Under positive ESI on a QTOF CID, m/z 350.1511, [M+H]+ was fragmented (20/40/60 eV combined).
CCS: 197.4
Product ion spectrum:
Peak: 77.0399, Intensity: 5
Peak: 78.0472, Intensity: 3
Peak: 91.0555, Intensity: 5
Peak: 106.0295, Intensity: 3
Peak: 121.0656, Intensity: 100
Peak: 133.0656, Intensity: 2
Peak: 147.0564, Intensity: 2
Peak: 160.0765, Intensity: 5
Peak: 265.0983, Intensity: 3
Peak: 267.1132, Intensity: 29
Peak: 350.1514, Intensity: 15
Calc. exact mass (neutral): 349.1426. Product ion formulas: 160.0765 C10H10NO+; 121.0656 C8H9O+; 91.0555 C7H7+; 78.0472 C6H6+; 77.0399 C6H5+. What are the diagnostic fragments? 121.0656 = methoxybenzyl, 91.0555 = benzyl/tropylium, 77.0399 = phenyl. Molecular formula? C20H19N3O3. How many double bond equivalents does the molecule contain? 13. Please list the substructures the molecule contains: amide, methoxy, benzene ring, pyridine. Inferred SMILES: o1nc(C(=O)N(Cc2ccc(OC)cc2)C2CC2)cc1-c1cccnc1. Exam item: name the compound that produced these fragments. N-cyclopropyl-N-[(4-methoxyphenyl)methyl]-5-(pyridin-3-yl)-1,2-oxazole-3-carboxamide.
